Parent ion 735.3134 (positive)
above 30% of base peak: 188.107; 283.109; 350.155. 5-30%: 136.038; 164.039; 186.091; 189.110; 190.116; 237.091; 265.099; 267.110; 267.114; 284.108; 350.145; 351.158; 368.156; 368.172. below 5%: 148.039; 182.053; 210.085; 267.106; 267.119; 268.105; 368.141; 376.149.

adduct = [2M+H]+
neutral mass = 367.1532
formula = C20H21N3O4
precursor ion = C40H43N6O8+
smiles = Cc1ncc(C(=O)O)cc1C(=O)NCc1ccc(CN2CCCC2=O)cc1
instrument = Bruker timsTOF Pro 2
collision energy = 60 eV
